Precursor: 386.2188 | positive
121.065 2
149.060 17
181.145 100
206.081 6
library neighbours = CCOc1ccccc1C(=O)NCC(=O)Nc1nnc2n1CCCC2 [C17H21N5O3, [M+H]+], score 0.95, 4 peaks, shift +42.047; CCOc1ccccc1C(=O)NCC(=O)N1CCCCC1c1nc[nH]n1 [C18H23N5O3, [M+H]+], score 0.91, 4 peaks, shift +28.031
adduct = [M+H]+
formula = C20H27N5O3
smiles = CCOc1ccccc1C(=O)NCC(=O)N1CCC(c2nncn2CC)CC1
instrument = Orbitrap ID-X
collision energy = NCE 30
